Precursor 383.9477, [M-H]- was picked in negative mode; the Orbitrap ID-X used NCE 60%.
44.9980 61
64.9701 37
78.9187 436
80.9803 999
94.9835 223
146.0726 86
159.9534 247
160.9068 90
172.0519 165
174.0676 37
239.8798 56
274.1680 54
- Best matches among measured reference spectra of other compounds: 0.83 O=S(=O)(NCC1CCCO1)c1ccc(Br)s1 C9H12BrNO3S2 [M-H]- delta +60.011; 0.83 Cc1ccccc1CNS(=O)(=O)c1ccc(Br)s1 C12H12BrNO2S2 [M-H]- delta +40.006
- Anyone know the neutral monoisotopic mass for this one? 384.9554
- Give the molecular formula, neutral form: C13H12BrN3O2S2
- Resolved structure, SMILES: C(Cc1c[nH]c2ncccc12)NS(=O)(=O)c1ccc(Br)s1
- Compound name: 5-BROMO-N-(2-{1H-PYRROLO[2,3-B]PYRIDIN-3-YL}ETHYL)THIOPHENE-2-SULFONAMIDE
